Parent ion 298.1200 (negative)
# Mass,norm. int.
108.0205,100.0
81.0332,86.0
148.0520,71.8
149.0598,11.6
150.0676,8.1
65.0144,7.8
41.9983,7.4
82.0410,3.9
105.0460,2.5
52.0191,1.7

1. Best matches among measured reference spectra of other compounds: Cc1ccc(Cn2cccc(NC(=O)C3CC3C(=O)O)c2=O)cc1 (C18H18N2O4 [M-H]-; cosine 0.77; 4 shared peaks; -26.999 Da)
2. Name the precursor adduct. [M-H]-
3. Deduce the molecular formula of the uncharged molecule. C16H17N3O3
4. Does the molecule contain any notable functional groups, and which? carboxylic acid, amide, benzene ring, pyrazole
5. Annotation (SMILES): CC(c1ccccc1)n1ccc(NC(=O)C2(C(=O)O)CC2)n1
6. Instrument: Orbitrap ID-X
7. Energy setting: NCE 60
